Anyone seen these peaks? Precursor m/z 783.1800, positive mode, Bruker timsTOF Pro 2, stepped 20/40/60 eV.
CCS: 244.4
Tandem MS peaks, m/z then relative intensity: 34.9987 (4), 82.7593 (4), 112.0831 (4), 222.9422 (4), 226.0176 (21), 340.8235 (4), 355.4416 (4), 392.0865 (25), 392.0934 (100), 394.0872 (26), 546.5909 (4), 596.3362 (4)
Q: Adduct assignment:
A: [2M+H]+
Q: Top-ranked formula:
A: C19H19Cl2N3O2
Q: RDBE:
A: 11
Q: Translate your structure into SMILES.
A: CCc1cc(C(=O)NCCc2c(C)[nH]c3c(Cl)ccc(Cl)c23)cc(=O)[nH]1
